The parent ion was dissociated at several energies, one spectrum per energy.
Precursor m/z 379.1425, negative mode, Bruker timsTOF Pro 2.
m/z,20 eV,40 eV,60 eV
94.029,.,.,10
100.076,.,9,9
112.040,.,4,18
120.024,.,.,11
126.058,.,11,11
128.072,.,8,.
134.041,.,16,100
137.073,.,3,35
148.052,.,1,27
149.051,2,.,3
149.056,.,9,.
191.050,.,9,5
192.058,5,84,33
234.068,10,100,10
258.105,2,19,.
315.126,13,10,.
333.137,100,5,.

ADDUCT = [M+HCOO]-
FRAGMENTS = 333.137 C16H18FN4O3-, 315.126 C16H16FN4O2-, 258.105 C14H13FN3O-, 234.068 C11H9FN3O2-, 192.058 C9H7FN3O-, 148.052 C7H6N3O-, 112.040 C5H6NO2-, 94.029 C5H4NO-
FORMULA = C16H19FN4O3
SMILES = CNC(=O)CC1CN(c2nc(Cc3ccc(F)cc3)no2)CC1O
